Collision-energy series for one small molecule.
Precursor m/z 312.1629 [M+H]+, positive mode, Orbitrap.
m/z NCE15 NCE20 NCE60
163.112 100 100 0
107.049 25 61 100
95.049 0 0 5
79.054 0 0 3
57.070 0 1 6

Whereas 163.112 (C11H15O+) is the most intense fragment under gentle conditions, 107.049 (C7H7O+) prevails under harsh ones.
{"formula": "C16H25NO3S", "smiles": "CCCCOc1ccc(CNC2(C)CCS(=O)(=O)C2)cc1", "name": "3-{[(4-butoxyphenyl)methyl]amino}-3-methyl-1lambda6-thiolane-1,1-dione"}
